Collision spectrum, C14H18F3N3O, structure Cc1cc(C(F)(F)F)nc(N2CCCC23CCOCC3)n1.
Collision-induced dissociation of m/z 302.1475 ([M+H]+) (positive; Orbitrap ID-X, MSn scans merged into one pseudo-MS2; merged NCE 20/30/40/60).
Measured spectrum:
302.1478[0.50];284.1373[0.05];190.0587[1.00];188.0631[0.11];178.0588[0.27];176.0631[0.06];143.0415[0.20];141.0259[0.06];116.0306[0.09];108.0556[0.05];107.0855[0.19];91.0541[0.11];81.0697[0.17];79.0541[0.26];67.0540[0.08];67.0291[0.07];66.0338[0.05];55.0541[0.05]
